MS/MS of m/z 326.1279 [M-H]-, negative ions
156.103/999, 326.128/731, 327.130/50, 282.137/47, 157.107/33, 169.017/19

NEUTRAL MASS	327.1350
FORMULA	C15H22ClN3O3
PRECURSOR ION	C15H21ClN3O3-
FRAGMENTS	282.137 C14H21ClN3O-; 156.103 C8H14NO2-
SMILES	Cc1nn(CC(=O)N2CCCCC2CCC(=O)O)c(C)c1Cl
INSTRUMENT	Bruker timsTOF Pro 2
COLLISION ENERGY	20 eV
CCS	254.1
